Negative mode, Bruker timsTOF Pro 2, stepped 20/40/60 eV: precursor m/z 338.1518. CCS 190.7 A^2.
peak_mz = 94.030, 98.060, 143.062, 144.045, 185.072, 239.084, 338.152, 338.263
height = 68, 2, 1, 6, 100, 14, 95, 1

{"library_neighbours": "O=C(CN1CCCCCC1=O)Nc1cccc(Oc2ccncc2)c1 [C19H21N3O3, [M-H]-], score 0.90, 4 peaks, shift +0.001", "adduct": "[M-H]-", "formula": "C19H21N3O3", "precursor_ion": "C19H20N3O3-", "fragments": "239.084 C14H11N2O2-, 185.072 C11H9N2O-, 94.030 C5H4NO-", "smiles": "C1C(C)C1C(=O)NCCC(=O)Nc1cccc(Oc2ccncc2)c1"}
